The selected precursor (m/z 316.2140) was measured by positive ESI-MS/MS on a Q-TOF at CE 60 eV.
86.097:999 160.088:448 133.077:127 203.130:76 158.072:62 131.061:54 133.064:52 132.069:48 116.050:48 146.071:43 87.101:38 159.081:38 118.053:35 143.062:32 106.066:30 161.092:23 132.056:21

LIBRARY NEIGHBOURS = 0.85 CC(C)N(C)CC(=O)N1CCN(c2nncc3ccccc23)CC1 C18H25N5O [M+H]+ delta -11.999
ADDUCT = [M+H]+
NEUTRAL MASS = 315.2059
FORMULA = C17H25N5O
FRAGMENTS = 203.130 C11H15N4+, 160.088 C9H10N3+, 158.072 C9H8N3+, 131.061 C8H7N2+, 86.097 C5H12N+
SMILES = CC(C)N(C)CC(=O)N1CCN(c2cccc3[nH]ncc23)CC1
